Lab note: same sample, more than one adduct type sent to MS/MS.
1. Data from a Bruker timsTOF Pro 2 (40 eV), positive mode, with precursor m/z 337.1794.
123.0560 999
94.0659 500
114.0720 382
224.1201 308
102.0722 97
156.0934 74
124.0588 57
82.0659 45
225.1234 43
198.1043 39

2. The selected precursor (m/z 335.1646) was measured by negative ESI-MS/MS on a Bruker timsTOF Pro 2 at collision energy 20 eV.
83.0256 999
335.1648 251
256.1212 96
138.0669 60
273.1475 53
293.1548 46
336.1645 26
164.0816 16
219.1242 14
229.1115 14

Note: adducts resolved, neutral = 336.1721 from 337.1794 as [M+H]+, 336.1719 from 335.1646 as [M-H]-.
Formula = C15H21FN6O2
Fragments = from the [M+H]+ precursor, 224.1201 C11H15FN3O+, 156.0934 C7H11FN3+, 114.0720 C6H9FN+, 102.0722 C5H9FN+, 82.0659 C5H8N+
Smiles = CCc1cc(C(=O)NCC2CC(F)CN2Cc2noc(C)n2)[nH]n1
